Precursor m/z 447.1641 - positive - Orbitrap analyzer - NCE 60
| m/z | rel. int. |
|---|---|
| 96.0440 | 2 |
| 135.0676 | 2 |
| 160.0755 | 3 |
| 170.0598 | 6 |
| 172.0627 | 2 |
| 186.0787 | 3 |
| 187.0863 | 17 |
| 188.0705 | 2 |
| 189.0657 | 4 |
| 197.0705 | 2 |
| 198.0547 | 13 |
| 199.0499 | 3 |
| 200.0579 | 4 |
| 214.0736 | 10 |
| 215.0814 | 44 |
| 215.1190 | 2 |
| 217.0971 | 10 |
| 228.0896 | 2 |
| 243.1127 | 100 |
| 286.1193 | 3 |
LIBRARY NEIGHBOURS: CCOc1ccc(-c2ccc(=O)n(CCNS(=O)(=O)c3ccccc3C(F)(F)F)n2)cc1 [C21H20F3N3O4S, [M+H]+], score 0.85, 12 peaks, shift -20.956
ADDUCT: [M+H]+
CANDIDATE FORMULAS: C22H21F3N4O3 (+0.6 ppm), C24H27FO5S (+1.1 ppm), C17H35O7PS2 (+1.4 ppm), C21H28F2O6S (-1.4 ppm), C18H25F6N2O2P (+2.3 ppm); 119 CHNOPSFCl formulas within 5 ppm
FORMULA: C22H21F3N4O3
SMILES: CCOc1ccc(-c2ccc(=O)n(CCNC(=O)Nc3ccc(C(F)(F)F)cc3)n2)cc1
